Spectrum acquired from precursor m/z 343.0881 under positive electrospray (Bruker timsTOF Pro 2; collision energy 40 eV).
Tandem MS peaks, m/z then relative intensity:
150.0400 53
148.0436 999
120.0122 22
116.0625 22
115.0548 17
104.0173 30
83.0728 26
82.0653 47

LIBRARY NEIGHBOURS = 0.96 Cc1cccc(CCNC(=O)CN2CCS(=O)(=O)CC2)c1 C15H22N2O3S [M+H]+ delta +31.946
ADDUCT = [M+H]+
CANDIDATE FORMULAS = C12H13F2N6O2P (+0.8 ppm), C15H19ClN2O3S (+1.0 ppm), C11H12F2N8OS (-4.3 ppm), C19H10F4N2 (+8.2 ppm), C11H15N6O5P (-9.7 ppm); 104 CHNOPSFCl formulas within 10 ppm
FORMULA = C15H19ClN2O3S
PRECURSOR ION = C15H20ClN2O3S+
SMILES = O=C(CN1CCS(=O)(=O)CC1)NC1(c2cccc(Cl)c2)CC1
